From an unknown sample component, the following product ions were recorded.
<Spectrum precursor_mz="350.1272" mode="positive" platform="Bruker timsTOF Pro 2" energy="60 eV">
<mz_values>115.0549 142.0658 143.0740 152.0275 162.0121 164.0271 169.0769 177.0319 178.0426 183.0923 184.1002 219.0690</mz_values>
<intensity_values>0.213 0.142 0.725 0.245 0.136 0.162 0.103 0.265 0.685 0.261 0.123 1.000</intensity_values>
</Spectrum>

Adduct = [M+H]+
Formula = C17H20ClN3O3
Rdbe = 9
Groups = carboxylic acid, amide, benzene ring, pyrazole, aryl chloride
Smiles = CCN(CC(=O)O)C(=O)Cc1c(C)nn(-c2ccc(Cl)cc2)c1C
